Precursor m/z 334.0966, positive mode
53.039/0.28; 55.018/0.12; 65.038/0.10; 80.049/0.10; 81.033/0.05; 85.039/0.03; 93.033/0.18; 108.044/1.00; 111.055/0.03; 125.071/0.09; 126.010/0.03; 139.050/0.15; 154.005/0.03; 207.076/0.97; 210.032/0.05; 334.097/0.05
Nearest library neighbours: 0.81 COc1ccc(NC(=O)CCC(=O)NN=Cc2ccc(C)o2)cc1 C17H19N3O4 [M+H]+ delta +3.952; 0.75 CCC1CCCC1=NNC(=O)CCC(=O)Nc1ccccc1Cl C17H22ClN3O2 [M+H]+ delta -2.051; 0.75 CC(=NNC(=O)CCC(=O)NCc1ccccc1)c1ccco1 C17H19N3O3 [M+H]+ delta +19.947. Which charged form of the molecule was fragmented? [M+H]+. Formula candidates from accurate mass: C15H8FN9 (+2.0 ppm), C10H18ClF2N3O5 (-2.9 ppm), C16H16ClN3O3 (+3.9 ppm); 35 CHNOPSFCl formulas within 5 ppm. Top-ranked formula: C16H16ClN3O3. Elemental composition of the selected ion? C16H17ClN3O3+. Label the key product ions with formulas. 207.076 C10H11N2O3+, 108.044 C6H6NO+, 93.033 C6H5O+. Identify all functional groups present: amide; benzene ring; furan; aryl chloride. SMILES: CC(=NNC(=O)CCC(=O)Nc1ccccc1Cl)c1ccco1. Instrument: Orbitrap ID-X, MSn scans merged into one pseudo-MS2. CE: merged NCE 15/20/40/60.
